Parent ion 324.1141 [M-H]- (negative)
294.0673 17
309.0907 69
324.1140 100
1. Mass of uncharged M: 325.1227
2. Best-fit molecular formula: C18H16FN3O2
3. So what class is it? Benzenoids > Phenol ethers > Anisoles
4. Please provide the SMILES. COc1cc2c(cc1OC)-c1[nH]nc(Nc3cccc(F)c3)c1C2
5. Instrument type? Orbitrap ID-X
6. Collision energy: NCE 20
